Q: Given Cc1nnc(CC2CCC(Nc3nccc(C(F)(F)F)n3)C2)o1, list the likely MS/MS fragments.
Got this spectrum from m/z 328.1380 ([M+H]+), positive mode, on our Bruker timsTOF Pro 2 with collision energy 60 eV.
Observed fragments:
65.0399, 16
67.0553, 75 (C5H7+)
77.0394, 15
79.0552, 43
81.0709, 50 (C6H9+)
85.0406, 5 (C3H5N2O+)
91.0546, 4
94.0407, 51
95.0612, 5
98.0475, 4
99.0559, 100 (C4H7N2O+)
106.0662, 6
111.0562, 7 (C5H7N2O+)
117.0265, 55
123.0921, 4 (C7H11N2+)
144.0376, 84
163.0363, 4
164.0436, 27 (C5H5F3N3+)
165.1029, 5 (C9H13N2O+)
176.0433, 4 (C6H5F3N3+)
Collision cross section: 170.3
